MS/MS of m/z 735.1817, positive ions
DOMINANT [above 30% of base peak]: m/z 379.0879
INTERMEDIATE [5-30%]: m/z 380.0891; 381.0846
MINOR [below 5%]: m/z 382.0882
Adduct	[2M+Na]+
Formula	C14H20N4O3S2
Instrument	Bruker timsTOF Pro 2
Collision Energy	40 eV
Ccs	254.9
